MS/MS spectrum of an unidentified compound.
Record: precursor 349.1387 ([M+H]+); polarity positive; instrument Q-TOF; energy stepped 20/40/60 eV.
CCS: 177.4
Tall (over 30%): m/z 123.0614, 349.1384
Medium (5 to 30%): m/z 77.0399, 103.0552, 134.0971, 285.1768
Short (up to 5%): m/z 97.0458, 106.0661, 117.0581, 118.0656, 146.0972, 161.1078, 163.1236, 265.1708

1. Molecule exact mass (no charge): 348.1308
2. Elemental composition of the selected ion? C18H22FN2O2S+
3. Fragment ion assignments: 123.0614 C8H8F+
4. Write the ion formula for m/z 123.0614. C8H8F+
5. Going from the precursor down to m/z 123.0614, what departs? C10H14N2O2S
6. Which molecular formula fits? C18H21FN2O2S
7. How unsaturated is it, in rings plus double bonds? 9
8. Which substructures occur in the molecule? sulfonamide; benzene ring; pyridine; aryl fluoride
9. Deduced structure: Cc1ccc(CS(=O)(=O)NCC2(c3ccccn3)CCC2)c(F)c1
